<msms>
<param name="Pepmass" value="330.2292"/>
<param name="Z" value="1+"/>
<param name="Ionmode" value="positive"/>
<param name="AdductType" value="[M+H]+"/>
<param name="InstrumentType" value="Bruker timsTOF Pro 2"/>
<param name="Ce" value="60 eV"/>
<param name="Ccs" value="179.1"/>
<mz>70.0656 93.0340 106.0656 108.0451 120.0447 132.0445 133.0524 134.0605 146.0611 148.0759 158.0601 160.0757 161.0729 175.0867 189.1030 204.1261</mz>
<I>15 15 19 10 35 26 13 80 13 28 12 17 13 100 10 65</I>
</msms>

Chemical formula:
C18H27N5O
Structure, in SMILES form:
CCOc1ccccc1N1CCN(Cc2nnc(CC)n2C)CC1
Annotated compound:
1-(2-ethoxyphenyl)-4-[(5-ethyl-4-methyl-4H-1,2,4-triazol-3-yl)methyl]piperazine
